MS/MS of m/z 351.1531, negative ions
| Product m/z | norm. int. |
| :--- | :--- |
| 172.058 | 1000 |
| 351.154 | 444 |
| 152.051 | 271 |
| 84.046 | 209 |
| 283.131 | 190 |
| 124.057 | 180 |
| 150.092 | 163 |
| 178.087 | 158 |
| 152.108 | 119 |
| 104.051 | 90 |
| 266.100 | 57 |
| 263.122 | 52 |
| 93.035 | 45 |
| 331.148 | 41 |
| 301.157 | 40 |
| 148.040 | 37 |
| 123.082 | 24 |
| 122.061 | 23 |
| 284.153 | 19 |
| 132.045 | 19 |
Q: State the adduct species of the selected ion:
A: [M-H]-
Q: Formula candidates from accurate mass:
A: C19H26FO3P (0.0 ppm), C18H22F2N2O3 (+1.5 ppm), C16H24F4N2S (+2.1 ppm), C14H26F5O2P (+3.7 ppm), C17H24N2O6 (-8.7 ppm); 57 CHNOPSFCl formulas within 10 ppm
Q: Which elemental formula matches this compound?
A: C18H22F2N2O3
Q: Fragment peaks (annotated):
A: 172.058 C8H8F2NO-, 152.051 C8H7FNO-, 84.046 C4H6NO-
Q: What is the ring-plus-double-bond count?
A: 8
Q: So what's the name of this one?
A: 1-cyclopropanecarbonyl-N-[3-(difluoromethoxy)-4-methylphenyl]piperidine-4-carboxamide
Q: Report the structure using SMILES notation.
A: Cc1ccc(NC(=O)C2CCN(C(=O)C3CC3)CC2)cc1OC(F)F
Q: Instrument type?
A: Bruker timsTOF Pro 2
Q: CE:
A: 40 eV
Q: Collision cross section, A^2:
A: 190.6
